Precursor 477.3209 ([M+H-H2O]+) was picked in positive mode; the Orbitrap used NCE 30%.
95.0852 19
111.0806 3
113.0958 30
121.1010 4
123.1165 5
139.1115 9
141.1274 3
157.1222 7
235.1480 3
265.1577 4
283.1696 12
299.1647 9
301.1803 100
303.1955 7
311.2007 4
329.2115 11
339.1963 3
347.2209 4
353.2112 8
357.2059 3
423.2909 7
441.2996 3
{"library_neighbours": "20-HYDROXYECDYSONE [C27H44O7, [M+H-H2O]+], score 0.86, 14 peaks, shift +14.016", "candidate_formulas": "C28H46O7 (-0.3 ppm), C29H45ClF2N2 (+0.5 ppm), C29H50O2S2 (-2.1 ppm), C21H43F5N4O3 (-2.7 ppm), C30H40F2N4 (+4.2 ppm); 43 CHNOPSFCl formulas within 5 ppm", "formula": "C28H46O7", "class": "Bile acids, alcohols and derivatives", "groups": "ketone; alcohol; steroid-type tetracycle", "name": "Makisteron-A", "smiles": "CC12CC(O)C(O)CC1C(=O)C=C1C2CCC2(C)C(C(C)(O)C(O)CC(C)C(C)(C)O)CCC12O", "reported_from": "Taxus cuspidata, Rhaponticum carthamoides, Tinospora hainanensis, among others"}
